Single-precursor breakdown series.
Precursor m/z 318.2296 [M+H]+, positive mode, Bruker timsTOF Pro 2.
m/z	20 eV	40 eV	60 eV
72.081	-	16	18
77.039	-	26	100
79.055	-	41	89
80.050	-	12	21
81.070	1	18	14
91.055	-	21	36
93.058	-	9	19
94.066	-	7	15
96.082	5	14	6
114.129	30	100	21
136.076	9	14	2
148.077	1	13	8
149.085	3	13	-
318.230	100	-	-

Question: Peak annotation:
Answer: 149.085 C7H9N4+; 136.076 C8H10NO+; 114.129 C7H16N+; 96.082 C6H10N+; 94.066 C6H8N+; 93.058 C6H7N+; 81.070 C6H9+; 80.050 C5H6N+
Question: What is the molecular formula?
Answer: C17H27N5O
Question: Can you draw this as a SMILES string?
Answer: CC(C)N(Cc1cn(Cc2noc3c2CCCC3)nn1)C(C)C
